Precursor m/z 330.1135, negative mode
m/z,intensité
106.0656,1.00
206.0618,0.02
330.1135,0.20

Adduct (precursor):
[M-H]-
MolecularFormula:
C21H17NO3
Main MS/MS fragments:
106.0656 C7H8N-
Loss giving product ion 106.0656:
C14H8O3
Structure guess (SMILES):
CN(C(=O)c1ccccc1-c1ccccc1C(=O)O)c1ccccc1
Instrument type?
Orbitrap ID-X
Which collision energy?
20% (normalized)
